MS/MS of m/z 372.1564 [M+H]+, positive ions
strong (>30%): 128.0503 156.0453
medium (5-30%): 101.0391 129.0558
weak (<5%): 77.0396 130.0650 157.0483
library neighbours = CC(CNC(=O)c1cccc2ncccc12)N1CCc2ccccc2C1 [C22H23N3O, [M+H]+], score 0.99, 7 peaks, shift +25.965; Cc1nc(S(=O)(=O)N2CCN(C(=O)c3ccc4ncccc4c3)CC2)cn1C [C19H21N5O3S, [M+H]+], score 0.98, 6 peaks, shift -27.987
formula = C19H21N3O5
name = 2-(N-{[4-(quinoline-6-carbonyl)morpholin-2-yl]methyl}acetamido)acetic acid
smiles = CC(=O)N(CC(=O)O)CC1CN(C(=O)c2ccc3ncccc3c2)CCO1
instrument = Bruker timsTOF Pro 2
collision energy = 60 eV
ccs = 182.2
